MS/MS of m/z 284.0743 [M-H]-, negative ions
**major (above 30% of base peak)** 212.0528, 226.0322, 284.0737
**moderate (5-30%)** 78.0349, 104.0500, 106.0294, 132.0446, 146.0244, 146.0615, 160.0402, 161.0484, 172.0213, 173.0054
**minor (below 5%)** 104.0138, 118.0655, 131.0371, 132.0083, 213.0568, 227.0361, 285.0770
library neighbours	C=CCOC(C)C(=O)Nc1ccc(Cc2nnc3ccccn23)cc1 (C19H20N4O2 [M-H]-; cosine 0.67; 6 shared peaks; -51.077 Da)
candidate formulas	C13H13F2NO4 (+1.1 ppm), C16H15NO2S (-2.7 ppm), C9H20NO5PS (+5.6 ppm), C11H13ClFN5O (+8.1 ppm), C10H13FN5O2P (+8.7 ppm); 32 CHNOPSFCl formulas within 10 ppm
formula	C13H13F2NO4
fragments	226.0322 C10H6F2NO3-, 212.0528 C10H8F2NO2-, 172.0213 C7H4F2NO2-, 132.0446 C8H6NO-, 106.0294 C6H4NO-
smiles	C=CCOC(C)C(=O)Nc1ccc2c(c1)OC(F)(F)O2
instrument	Bruker timsTOF Pro 2
collision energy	20/40/60 eV combined
ccs	161.8
